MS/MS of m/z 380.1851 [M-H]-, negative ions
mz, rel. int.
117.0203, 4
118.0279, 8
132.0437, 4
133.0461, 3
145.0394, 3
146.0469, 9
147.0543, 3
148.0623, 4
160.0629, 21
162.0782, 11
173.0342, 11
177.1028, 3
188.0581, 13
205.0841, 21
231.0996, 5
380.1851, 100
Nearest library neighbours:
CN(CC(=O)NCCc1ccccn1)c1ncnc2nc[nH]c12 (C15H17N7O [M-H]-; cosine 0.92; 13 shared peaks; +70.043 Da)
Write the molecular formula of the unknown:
C19H23N7O2
Precursor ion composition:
C19H22N7O2-
Annotated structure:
COc1ccccc1N1CCC(NC(=O)CN(C)c2ncnc3nc[nH]c23)C1
Which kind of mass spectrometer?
Bruker timsTOF Pro 2
Which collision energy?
20/40/60 eV combined
Collision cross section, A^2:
198.8
